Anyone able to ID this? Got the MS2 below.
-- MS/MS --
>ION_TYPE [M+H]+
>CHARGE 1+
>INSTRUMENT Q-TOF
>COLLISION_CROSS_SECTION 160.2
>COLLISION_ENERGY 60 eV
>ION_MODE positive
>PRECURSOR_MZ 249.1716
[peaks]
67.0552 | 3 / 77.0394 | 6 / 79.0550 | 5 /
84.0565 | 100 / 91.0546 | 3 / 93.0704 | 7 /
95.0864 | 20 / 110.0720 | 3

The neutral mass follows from [M+H]+ as 249.1716 - 1.0073 = 248.1643 Da.
10 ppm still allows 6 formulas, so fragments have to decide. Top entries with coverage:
C10H21FN4O2 -2.1 ppm, 94%
C13H20N4O +2.5 ppm, 100%
C11H25N2O2P -4.2 ppm, 87%
C12H24O5 +7.9 ppm, 69%
The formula C13H20N4O best accounts for the observed fragments, at +2.5 ppm and RDBE 6.
Peak-by-peak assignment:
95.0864 C7H11+, loss of C6H10N4O
93.0704 C7H9+, loss of C6H12N4O
84.0565 C3H6N3+, loss of C10H15NO
79.0550 C6H7+, loss of C7H14N4O
77.0394 C6H5+, loss of C7H16N4O
67.0552 C5H7+, loss of C8H14N4O
These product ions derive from n1(C)cnnc1C(C)NC(=O)C1CC=CCC1C, molecular formula C13H20N4O.
